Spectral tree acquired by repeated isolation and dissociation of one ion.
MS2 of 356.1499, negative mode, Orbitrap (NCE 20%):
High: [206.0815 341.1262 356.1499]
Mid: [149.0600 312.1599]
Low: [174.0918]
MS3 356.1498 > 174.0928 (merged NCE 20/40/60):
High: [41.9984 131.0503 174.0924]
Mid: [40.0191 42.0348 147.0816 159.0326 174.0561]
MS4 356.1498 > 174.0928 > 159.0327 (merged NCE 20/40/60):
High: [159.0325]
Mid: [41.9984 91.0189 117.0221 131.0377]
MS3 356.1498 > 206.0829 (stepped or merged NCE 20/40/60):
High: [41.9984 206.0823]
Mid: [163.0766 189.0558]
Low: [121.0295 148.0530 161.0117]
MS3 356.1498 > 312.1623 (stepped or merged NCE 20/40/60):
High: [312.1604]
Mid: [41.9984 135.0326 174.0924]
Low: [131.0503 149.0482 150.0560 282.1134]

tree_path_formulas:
C20H22NO5- -(C9H10O4)-> C11H12NO-
C20H22NO5- -(C9H10O2)-> C11H12NO3-
C20H22NO5- -(CO2)-> C19H22NO3-
ADDUCT	[M-H]-
FORMULA	C20H23NO5
SMILES	COc1ccc(OC)c(C(C)NC(=O)CCc2ccc(C(=O)O)cc2)c1
